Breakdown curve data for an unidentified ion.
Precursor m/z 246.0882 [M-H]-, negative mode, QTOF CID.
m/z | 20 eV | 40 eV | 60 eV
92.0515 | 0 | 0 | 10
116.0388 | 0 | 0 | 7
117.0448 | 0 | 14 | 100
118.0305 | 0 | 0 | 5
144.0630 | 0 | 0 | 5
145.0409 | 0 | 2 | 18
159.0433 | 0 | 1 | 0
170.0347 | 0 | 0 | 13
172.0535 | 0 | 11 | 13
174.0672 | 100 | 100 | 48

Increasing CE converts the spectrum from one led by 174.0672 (C9H8N3O-) to one led by 117.0448 (C7H5N2-).
Question: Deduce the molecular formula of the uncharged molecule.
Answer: C12H13N3O3
Question: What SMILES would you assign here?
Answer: CN(CCC(=O)O)c1nc2ccccc2c(=O)[nH]1
Question: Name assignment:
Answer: 3-[methyl(4-oxo-3,4-dihydroquinazolin-2-yl)amino]propanoic acid
